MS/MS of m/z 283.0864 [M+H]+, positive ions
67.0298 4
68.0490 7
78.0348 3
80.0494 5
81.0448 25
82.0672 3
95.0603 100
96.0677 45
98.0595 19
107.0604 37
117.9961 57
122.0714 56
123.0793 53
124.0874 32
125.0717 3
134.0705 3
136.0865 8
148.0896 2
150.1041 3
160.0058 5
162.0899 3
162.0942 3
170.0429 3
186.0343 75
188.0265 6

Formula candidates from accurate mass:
C11H14N4O3S (+1.6 ppm), C17H15O2P (-6.5 ppm), C12H15N2O4P (+7.7 ppm); 35 CHNOPSFCl formulas within 10 ppm
Best-fit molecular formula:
C11H14N4O3S
What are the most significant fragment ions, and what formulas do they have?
186.0343 C6H8N3O2S+; 117.9961 C3H4NO2S+; 95.0603 C5H7N2+
Predicted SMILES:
n1oc(C)c(S(=O)(=O)Nc2nc(C)cc(C)n2)c1C
Which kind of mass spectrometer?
Bruker timsTOF Pro 2
Collision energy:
40 eV
Collision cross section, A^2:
159.3
